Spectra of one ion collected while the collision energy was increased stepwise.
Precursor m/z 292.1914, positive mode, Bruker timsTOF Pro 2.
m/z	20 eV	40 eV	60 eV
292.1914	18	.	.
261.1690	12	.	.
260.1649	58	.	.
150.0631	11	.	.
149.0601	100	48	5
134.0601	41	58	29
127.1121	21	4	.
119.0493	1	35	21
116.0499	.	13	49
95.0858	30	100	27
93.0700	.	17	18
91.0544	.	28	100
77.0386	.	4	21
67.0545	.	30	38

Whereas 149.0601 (C9H9O2+) is the most intense fragment under gentle conditions, 91.0544 (C7H7+) prevails under harsh ones.
{"adduct": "[M+H]+", "fragments": "260.1649 C16H22NO2+; 149.0601 C9H9O2+; 134.0601 C8H8NO+; 127.1121 C8H15O+; 119.0493 C8H7O+; 116.0499 C8H6N+; 95.0858 C7H11+; 93.0700 C7H9+", "formula": "C17H25NO3", "smiles": "COCc1ccccc1C(=O)NC1CC(C)(OC)C1(C)C"}
